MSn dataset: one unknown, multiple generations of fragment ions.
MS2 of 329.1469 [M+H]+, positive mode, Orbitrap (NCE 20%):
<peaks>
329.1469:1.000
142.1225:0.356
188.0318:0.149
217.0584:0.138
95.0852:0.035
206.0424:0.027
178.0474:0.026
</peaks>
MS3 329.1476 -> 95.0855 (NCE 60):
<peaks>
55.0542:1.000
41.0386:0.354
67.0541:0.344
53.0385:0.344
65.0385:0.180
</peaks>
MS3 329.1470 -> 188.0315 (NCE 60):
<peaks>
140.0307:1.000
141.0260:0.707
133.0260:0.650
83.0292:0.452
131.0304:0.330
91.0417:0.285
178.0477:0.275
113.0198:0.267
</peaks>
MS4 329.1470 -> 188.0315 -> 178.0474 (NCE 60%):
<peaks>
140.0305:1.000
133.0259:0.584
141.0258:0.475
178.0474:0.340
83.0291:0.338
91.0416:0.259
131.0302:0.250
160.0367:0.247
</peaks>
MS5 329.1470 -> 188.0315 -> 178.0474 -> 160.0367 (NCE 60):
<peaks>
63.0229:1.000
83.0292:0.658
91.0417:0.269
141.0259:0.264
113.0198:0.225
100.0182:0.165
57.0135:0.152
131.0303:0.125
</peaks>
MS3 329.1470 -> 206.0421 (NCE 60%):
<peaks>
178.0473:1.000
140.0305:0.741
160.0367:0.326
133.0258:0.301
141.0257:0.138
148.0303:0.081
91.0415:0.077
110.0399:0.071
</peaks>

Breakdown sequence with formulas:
C16H20F3N2O2+ -(C9H9F3N2O2)-> C7H11+
C16H20F3N2O2+ -(C8H15NO)-> C8H5F3NO+
Formula: C16H19F3N2O2
Smiles: O=C(Cc1cc(C(F)(F)F)ccn1)N1CC(C2CCOCC2)C1
